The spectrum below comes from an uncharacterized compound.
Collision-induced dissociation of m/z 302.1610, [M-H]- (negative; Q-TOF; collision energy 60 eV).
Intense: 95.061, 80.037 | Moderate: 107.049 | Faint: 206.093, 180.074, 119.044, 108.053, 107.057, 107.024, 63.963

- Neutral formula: C15H21N5O2
- Give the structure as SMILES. CCOC(=O)c1cnc(NCCn2ccnc2CC)nc1C
